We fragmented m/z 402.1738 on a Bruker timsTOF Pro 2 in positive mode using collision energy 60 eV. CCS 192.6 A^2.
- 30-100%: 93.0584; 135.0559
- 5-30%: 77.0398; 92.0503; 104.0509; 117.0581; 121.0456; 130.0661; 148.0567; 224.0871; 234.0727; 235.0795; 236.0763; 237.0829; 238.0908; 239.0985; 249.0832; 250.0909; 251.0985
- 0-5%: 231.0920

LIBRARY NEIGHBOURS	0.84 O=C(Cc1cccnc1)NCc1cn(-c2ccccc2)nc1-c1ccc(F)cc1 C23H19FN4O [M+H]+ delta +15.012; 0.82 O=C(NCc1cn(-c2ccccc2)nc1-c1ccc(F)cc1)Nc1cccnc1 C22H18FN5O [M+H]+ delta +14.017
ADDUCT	[M+H]+
FORMULA	C23H20FN5O
RDBE	16
SMILES	O=C(NCc1cccnc1)NCc1cn(-c2ccccc2)nc1-c1ccc(F)cc1
